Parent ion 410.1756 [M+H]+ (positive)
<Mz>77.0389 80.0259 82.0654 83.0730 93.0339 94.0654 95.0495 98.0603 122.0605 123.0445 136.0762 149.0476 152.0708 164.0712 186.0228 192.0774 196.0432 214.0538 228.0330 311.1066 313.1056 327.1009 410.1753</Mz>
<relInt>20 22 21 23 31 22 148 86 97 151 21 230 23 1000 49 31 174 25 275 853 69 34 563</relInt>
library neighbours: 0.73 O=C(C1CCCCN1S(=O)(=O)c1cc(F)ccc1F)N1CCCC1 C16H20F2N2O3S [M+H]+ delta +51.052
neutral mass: 409.1671
formula: C19H27N3O5S
groups: amide; methoxy; sulfonamide; benzene ring; piperidine; pyrrolidine
smiles: COc1ccc(S(=O)(=O)N2CCCCC2C(=O)N2CCCC2)cc1NC(C)=O
instrument: Bruker timsTOF Pro 2
collision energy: stepped 20/40/60 eV
ccs: 190.7
